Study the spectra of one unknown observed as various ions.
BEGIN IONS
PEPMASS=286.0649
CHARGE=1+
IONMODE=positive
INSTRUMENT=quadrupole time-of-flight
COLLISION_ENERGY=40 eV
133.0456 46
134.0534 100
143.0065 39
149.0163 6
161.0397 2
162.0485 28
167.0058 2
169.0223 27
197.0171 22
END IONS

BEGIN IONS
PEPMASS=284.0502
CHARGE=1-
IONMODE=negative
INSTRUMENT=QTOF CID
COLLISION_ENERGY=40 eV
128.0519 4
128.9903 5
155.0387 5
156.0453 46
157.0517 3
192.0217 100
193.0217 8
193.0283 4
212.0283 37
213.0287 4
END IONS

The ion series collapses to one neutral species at 285.0576 from 286.0649 as [M+H]+; 285.0575 from 284.0502 as [M-H]-.
{"formula": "C13H13ClFNO3", "fragments": "from the [M-H]- precursor, 212.0283 C10H8ClFNO-, 192.0217 C10H7ClNO-, 156.0453 C10H6NO-, 128.9903 C6H3ClF-", "smiles": "c1ccc(F)c(C2CC2C(=O)NCCC(=O)O)c1Cl"}
